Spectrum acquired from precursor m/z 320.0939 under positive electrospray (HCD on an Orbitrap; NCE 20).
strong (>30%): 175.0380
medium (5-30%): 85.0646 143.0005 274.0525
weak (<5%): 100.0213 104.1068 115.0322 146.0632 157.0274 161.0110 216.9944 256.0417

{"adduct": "[M+H]+", "neutral_mass": "319.0870", "candidate_formulas": "C11H18ClN5O2S (-1.1 ppm), C7H16F3N7S2 (+1.7 ppm), C16H14FNO5 (+3.2 ppm), C13H19Cl2N3O2 (+3.7 ppm); 31 CHNOPSFCl formulas within 5 ppm", "formula": "C11H18ClN5O2S", "fragments": "274.0525 C9H13ClN5OS+; 175.0380 C5H8ClN4O+; 143.0005 C5H4ClN2O+; 100.0213 C4H6NS+; 85.0646 C5H9O+", "smiles": "CCOCCCNC(=S)NNC(=O)c1nn(C)cc1Cl", "name": "2-[(4-chloro-1-methyl-1H-pyrazol-3-yl)carbonyl]-N-(3-ethoxypropyl)hydrazinecarbothioamide"}
